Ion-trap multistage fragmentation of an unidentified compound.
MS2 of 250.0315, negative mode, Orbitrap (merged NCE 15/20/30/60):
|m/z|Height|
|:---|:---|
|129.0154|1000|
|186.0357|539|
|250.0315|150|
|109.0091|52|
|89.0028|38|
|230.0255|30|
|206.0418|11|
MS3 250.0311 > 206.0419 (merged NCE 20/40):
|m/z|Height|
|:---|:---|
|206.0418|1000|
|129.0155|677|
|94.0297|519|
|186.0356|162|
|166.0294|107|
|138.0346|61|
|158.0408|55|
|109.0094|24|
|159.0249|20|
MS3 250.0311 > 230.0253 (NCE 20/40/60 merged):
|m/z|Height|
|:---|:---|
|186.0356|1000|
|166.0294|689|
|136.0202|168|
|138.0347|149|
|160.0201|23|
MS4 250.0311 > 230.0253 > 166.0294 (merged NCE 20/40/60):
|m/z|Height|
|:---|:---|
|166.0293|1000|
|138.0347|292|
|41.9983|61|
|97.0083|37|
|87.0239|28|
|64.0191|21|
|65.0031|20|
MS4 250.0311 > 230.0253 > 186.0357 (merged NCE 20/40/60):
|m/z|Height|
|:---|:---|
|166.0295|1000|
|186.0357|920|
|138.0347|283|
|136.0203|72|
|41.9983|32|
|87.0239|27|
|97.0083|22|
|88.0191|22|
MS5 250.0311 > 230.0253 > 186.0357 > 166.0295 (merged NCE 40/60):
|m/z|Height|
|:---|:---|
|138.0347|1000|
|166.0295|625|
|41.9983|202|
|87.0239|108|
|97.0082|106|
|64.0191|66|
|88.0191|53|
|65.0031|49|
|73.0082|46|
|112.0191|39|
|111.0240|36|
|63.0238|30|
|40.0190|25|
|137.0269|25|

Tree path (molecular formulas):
C12H6F2NO3- -(CO2)-> C11H6F2NO-
C12H6F2NO3- -(FH)-> C12H5FNO3- -(CHFO2)-> C11H4NO-
C12H6F2NO3- -(FH)-> C12H5FNO3- -(CO2)-> C11H5FNO- -(FH)-> C11H4NO-
- What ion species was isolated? [M-H]-
- Provide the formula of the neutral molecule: C12H7F2NO3
- SMILES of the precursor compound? O=C(O)c1ccnc(Oc2ccc(F)cc2F)c1
